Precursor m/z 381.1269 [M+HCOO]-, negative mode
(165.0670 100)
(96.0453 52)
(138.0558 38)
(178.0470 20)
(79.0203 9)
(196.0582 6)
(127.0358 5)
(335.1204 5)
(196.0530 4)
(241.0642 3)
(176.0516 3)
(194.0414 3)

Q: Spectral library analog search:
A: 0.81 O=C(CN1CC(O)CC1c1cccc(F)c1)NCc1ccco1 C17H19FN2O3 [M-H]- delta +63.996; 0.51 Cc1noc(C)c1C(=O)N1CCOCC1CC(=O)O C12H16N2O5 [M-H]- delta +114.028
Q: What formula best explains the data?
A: C17H18F2N2O3
Q: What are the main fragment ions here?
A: 196.0582 C10H8F2NO-; 178.0470 C10H6F2N-; 165.0670 C8H9N2O2-; 138.0558 C7H8NO2-; 96.0453 C5H6NO-
Q: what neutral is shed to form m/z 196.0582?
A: C8H11NO4
Q: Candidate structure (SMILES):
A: O=C(CN1CC(O)CC1c1ccc(F)c(F)c1)NCc1ccco1
Q: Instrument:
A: Bruker timsTOF Pro 2
Q: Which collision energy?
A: 40 eV
Q: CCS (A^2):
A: 183.8
